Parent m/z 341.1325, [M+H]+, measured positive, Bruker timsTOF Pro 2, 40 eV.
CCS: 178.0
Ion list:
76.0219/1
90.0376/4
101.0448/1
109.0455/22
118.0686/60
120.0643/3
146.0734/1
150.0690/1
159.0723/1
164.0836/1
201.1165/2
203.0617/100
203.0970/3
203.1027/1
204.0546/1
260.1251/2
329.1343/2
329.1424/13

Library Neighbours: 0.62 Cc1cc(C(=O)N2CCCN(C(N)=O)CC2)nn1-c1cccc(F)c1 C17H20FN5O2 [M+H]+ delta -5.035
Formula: C16H21FN2O3S
Smiles: O=C(Cc1ccc(F)cc1)NC(CO)C(=O)N1CCCSCC1
